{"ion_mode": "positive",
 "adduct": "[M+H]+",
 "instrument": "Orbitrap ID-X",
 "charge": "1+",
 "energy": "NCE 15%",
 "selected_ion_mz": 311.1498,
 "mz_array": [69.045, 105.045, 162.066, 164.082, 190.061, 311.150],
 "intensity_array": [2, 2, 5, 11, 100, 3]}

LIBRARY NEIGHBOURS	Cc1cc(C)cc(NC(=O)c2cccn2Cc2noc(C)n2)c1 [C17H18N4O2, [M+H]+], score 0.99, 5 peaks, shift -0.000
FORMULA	C17H18N4O2
FRAGMENTS	190.061 C9H8N3O2+; 164.082 C8H10N3O+; 162.066 C8H8N3O+
SMILES	CCc1ccccc1NC(=O)c1cccn1Cc1noc(C)n1
NAME	N-(2-ethylphenyl)-1-[(5-methyl-1,2,4-oxadiazol-3-yl)methyl]-1H-pyrrole-2-carboxamide
